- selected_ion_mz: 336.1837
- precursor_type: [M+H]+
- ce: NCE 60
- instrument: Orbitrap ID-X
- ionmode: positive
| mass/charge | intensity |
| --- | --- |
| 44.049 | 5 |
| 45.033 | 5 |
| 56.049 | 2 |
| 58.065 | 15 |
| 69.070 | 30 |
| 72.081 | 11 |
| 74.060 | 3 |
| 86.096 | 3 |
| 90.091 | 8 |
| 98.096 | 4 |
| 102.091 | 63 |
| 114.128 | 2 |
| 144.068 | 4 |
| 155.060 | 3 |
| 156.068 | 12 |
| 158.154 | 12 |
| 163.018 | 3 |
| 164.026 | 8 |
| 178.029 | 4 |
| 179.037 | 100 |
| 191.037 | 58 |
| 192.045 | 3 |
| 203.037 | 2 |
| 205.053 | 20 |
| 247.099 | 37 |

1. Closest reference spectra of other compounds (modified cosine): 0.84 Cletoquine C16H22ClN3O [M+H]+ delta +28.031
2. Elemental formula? C18H26ClN3O
3. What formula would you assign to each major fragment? 247.099 C14H16ClN2+, 191.037 C10H8ClN2+, 179.037 C9H8ClN2+, 102.091 C5H12NO+, 69.070 C5H9+
4. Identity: Hydroxychloroquine
5. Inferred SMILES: C(CCC(C)Nc1ccnc2cc(Cl)ccc12)N(CC)CCO
